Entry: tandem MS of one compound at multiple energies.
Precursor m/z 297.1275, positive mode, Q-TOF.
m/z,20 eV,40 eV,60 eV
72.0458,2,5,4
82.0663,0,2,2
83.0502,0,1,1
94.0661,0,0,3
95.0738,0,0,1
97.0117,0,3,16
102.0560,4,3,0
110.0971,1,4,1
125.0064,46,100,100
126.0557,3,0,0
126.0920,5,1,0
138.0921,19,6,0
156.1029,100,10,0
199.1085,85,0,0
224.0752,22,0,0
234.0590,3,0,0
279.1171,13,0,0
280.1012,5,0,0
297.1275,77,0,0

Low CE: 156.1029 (C8H14NO2+) most intense. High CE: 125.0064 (C6H5OS+) most intense.
1. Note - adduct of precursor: [M+H]+
2. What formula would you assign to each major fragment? 279.1171 C14H19N2O2S+; 224.0752 C11H14NO2S+; 199.1085 C9H15N2O3+; 156.1029 C8H14NO2+; 138.0921 C8H12NO+; 125.0064 C6H5OS+; 97.0117 C5H5S+
3. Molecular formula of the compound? C14H20N2O3S
4. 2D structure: Cc1ccc(C(=O)NCC2CCC(C(=O)N(C)C)O2)s1
5. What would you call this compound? N,N-dimethyl-5-{[(5-methylthiophen-2-yl)formamido]methyl}oxolane-2-carboxamide
